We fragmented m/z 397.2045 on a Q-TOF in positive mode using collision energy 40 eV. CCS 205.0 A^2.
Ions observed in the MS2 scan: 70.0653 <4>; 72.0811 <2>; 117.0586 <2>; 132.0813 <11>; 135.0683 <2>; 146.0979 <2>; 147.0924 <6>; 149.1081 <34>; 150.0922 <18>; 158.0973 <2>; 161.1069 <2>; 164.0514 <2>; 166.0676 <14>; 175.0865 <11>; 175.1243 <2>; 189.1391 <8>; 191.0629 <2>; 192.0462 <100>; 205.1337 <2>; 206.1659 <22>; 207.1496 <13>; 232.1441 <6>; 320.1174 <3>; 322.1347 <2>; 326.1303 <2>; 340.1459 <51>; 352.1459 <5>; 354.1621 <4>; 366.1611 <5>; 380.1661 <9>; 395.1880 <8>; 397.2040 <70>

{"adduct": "[M+H]+", "fragments": "340.1459 C19H19FN3O2+; 192.0462 C10H7FNO2+; 166.0676 C9H9FNO+", "formula": "C22H25FN4O2", "groups": "amide, lactam, tertiary amine, aniline nitrogen, benzene ring, piperazine, aryl fluoride", "smiles": "Cc1cc(NC(=O)c2cc3c(cc2F)NC(=O)CC3)cc(N2CCN(C)CC2)c1", "name": "7-fluoro-N-[3-methyl-5-(4-methylpiperazin-1-yl)phenyl]-2-oxo-1,2,3,4-tetrahydroquinoline-6-carboxamide"}
